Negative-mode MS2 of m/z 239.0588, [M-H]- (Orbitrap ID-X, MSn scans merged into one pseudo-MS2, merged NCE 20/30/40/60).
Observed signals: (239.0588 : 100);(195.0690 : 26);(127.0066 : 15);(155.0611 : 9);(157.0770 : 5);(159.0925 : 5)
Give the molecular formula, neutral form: C11H13ClN2O2
Deduce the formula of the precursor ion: C11H12ClN2O2-
Peak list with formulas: 195.0690 C10H12ClN2-; 159.0925 C10H11N2-; 157.0770 C10H9N2-; 127.0066 C5H4ClN2-
Report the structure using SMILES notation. O=C(O)C1CCN(c2ccc(Cl)cn2)CC1
